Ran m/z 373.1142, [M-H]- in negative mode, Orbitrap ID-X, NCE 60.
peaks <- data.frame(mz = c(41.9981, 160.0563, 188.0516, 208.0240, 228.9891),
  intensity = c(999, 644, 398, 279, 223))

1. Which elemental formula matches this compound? C18H19FN4O2S
2. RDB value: 11
3. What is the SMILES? CCc1nn(C)cc1NC(=O)Cn1c(-c2ccc(F)cc2)c(C)sc1=O
